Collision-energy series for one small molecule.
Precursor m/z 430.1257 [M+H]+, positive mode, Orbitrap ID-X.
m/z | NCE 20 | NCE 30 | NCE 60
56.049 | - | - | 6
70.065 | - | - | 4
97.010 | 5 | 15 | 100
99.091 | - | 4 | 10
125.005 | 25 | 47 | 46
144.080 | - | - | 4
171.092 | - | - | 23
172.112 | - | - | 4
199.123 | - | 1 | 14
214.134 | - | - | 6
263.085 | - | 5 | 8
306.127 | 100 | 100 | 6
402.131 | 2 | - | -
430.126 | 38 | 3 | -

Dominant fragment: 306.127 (C15H20N3O2S+) at low energy, 97.010 (C5H5S+) at high energy.
Formula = C21H23N3O3S2
Smiles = CC1=C(c2ccccc2)S(=O)(=O)N=C1N1CCCN(C(=O)Cc2cccs2)CC1
Name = 1-[4-(4-METHYL-1,1-DIOXIDO-5-PHENYL-3-ISOTHIAZOLYL)-1,4-DIAZEPAN-1-YL]-2-(2-THIENYL)ETHANONE
